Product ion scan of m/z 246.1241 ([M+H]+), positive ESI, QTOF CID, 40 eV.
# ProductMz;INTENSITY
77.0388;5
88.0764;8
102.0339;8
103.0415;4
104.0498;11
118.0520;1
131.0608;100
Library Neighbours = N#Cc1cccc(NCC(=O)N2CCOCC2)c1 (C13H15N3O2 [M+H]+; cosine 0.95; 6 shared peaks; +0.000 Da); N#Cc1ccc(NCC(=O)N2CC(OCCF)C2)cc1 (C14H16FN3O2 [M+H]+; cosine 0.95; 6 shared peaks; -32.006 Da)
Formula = C13H15N3O2
Rdbe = 8
Smiles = N#Cc1ccc(NCC(=O)N2CCOCC2)cc1
